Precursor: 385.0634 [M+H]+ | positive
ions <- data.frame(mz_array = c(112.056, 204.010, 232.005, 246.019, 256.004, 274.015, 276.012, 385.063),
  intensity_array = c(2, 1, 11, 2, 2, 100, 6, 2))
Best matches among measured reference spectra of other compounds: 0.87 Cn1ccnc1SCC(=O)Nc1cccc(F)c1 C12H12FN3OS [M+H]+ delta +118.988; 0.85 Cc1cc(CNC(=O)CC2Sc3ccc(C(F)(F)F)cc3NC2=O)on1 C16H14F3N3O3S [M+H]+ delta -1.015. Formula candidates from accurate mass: C17H12F4N2O2S (+1.5 ppm), C14H10F6N2O4 (+4.3 ppm), C19H14Cl2N4O (+4.3 ppm), C10H17Cl2F3N4O4 (-4.6 ppm), C20H9ClN6O (+9.1 ppm); 212 CHNOPSFCl formulas within 10 ppm. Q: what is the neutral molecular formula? C17H12F4N2O2S. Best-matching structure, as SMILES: O=C(CC1Sc2ccc(C(F)(F)F)cc2NC1=O)Nc1ccc(F)cc1. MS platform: Bruker timsTOF Pro 2. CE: 20 eV. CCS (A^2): 185.6.
